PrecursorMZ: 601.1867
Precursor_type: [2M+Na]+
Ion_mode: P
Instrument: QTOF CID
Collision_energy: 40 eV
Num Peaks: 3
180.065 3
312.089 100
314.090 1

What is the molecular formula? C12H19NO5S. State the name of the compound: 1-[2-(cyclopentanesulfonyl)acetyl]pyrrolidine-3-carboxylic acid. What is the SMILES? O=C(O)C1CCN(C(=O)CS(=O)(=O)C2CCCC2)C1.
